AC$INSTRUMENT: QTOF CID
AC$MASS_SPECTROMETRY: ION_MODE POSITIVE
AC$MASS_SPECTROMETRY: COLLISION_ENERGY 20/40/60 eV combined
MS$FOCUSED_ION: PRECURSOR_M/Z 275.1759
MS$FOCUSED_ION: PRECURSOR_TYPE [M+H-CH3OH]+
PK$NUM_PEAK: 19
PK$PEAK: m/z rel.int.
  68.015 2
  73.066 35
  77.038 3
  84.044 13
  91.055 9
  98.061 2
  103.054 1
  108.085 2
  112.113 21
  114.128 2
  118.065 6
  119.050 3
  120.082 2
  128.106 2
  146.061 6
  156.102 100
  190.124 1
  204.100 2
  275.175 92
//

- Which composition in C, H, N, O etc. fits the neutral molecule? C17H26N2O3
- Connectivity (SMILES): COCc1ccccc1CNC(=O)N1CC(C)OC(C)(C)C1
